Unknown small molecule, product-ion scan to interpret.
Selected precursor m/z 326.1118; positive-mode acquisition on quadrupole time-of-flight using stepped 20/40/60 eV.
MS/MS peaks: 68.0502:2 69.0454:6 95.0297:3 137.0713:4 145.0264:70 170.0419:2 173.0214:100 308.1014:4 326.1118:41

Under [M+H]+, neutral M equals 326.1118 - 1.0073 = 325.1045 Da.
Elemental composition C15H14F3N3O2 (+2.2 ppm, RDBE 9), picked from 59 formulas within 10 ppm.
Observed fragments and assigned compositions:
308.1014 C15H13F3N3O+, loss of water (H2O)
173.0214 C8H4F3O+, loss of C7H11N3O
145.0264 C7H4F3+, loss of C8H11N3O2
137.0713 C7H9N2O+, loss of C8H6F3NO
69.0454 C3H5N2+, loss of C12H10F3NO2
Proposed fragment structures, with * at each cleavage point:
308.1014 *C1CC(NC(=O)c2ccccc2C(F)(F)F)C1n1cccn1
173.0214 *C(=O)c1ccccc1C(F)(F)F
145.0264 *c1ccccc1C(F)(F)F
137.0713 *C1CC(O)C1n1cccn1
With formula C15H14F3N3O2, the structure that explains the spectrum is O=C(NC1CC(O)C1n1cccn1)c1ccccc1C(F)(F)F.
